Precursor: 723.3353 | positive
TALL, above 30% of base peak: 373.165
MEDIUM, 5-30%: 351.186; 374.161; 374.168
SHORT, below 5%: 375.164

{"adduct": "[2M+Na]+", "neutral_mass": "350.1743", "formula": "C20H22N4O2", "instrument": "Bruker timsTOF Pro 2", "collision_energy": "20 eV", "ccs": "263.9"}
